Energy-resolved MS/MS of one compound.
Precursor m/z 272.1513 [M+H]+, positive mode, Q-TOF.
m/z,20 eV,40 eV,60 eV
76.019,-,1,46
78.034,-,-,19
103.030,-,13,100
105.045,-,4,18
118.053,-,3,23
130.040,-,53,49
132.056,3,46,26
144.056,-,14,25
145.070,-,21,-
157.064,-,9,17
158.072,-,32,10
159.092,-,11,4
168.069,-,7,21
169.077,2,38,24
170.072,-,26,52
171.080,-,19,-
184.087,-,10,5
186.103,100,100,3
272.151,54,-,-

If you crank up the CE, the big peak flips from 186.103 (C11H12N3+) to 103.030 (C6H3N2+).
Question: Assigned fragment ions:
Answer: 186.103 C11H12N3+, 184.087 C11H10N3+, 170.072 C10H8N3+, 169.077 C11H9N2+, 168.069 C11H8N2+, 159.092 C10H11N2+, 158.072 C9H8N3+, 144.056 C8H6N3+
Question: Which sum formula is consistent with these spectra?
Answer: C14H17N5O
Question: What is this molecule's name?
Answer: 3-[3-(2-oxoimidazolidin-1-yl)piperidin-1-yl]pyridine-4-carbonitrile
Question: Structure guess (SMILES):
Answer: N#Cc1ccncc1N1CCCC(N2CCNC2=O)C1
